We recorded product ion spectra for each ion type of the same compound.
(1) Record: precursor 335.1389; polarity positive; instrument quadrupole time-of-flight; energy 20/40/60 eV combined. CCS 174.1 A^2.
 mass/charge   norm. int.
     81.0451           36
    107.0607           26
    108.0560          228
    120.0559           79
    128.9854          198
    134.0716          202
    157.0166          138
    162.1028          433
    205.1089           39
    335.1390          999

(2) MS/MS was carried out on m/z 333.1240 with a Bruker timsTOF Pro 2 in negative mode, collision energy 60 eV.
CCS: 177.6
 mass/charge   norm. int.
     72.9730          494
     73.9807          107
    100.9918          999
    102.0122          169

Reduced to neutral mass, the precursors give 334.1316 from 335.1389 as [M+H]+; 334.1313 from 333.1240 as [M-H]-.
FORMULA	C15H19ClN6O
FRAGMENTS	from the [M+H]+ precursor, 162.1028 C9H12N3+, 157.0166 C6H6ClN2O+, 134.0716 C7H8N3+, 128.9854 C4H2ClN2O+, 108.0560 C5H6N3+
SMILES	CCn1ncc(Cl)c1C(=O)NC1CCCN(c2cccnn2)C1
